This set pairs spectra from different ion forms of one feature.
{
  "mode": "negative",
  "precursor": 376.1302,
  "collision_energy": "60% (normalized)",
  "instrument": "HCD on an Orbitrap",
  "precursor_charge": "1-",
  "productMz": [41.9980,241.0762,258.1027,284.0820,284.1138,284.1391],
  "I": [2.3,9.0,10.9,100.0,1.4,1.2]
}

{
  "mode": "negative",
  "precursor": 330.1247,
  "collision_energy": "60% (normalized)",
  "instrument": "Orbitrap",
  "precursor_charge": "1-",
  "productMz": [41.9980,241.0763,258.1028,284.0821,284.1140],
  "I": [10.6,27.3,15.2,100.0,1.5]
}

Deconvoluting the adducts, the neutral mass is 331.1320 from 376.1302 as [M+HCOO]-, 331.1320 from 330.1247 as [M-H]-.
1. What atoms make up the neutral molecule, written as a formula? C20H17N3O2
2. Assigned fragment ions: from the [M+HCOO]- precursor, 284.0820 C18H10N3O-, 258.1027 C17H12N3-, 241.0762 C17H9N2-
3. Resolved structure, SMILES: CCOC(=O)Nc1cccc(-c2nccc3c2[nH]c2ccccc23)c1
